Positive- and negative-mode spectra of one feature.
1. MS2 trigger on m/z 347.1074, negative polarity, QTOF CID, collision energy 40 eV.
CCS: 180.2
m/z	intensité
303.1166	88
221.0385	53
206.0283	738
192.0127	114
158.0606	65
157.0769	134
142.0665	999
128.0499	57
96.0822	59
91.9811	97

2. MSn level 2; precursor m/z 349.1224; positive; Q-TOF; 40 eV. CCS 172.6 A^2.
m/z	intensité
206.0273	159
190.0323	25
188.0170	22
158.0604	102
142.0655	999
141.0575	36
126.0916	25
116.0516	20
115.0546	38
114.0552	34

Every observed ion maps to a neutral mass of 348.1147 from 347.1074 as [M-H]-, 348.1151 from 349.1224 as [M+H]+.
Q: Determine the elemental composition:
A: C17H20N2O4S
Q: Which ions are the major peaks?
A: from the [M+H]+ precursor, 206.0273 C10H8NO2S+; 142.0655 C10H8N+; 114.0552 C5H8NO2+
Q: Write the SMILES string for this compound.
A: CCC1C(C(=O)O)CCN1S(=O)(=O)c1c(C)ccc2cccnc12
